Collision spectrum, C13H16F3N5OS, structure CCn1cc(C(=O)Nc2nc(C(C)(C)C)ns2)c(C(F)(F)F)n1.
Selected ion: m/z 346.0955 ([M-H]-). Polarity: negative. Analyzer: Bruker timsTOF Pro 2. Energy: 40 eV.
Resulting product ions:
- over 30%: 188.044, 231.050
- 5 to 30%: 163.049
- up to 5%: 130.999, 220.016, 263.022, 346.095
Collision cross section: 185.0
